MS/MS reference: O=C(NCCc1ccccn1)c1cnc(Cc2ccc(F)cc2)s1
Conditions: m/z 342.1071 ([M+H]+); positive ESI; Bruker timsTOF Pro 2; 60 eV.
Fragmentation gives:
77.0387 2
78.0340 21
83.0292 3
98.0059 3
106.0655 75
109.0452 100
192.0281 3
Collision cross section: 186.7
